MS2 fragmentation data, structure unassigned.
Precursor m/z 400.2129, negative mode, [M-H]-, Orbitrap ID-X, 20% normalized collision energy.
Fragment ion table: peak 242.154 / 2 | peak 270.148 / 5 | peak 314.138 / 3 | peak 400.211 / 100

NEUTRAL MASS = 401.2202
PRECURSOR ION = C23H30NO5-
FORMULA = C23H31NO5
RDBE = 9
CLASS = Isoindolines
GROUPS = lactam, phenol, alcohol, benzene ring
NAME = Chartarlactam J
SMILES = CC1CCC2C(C)(C)C(O)C(O)CC2(C)C12Cc1c(O)cc3c(c1O2)CNC3=O
